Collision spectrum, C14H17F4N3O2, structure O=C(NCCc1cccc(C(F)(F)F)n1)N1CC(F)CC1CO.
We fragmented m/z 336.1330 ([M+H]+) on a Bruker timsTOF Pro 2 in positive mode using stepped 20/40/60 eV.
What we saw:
intense | 120.082,154.047,174.053,217.059
moderate | 82.066,102.072,104.050,146.062,191.080,336.133
faint | 82.029,118.067,127.036,142.047,162.053
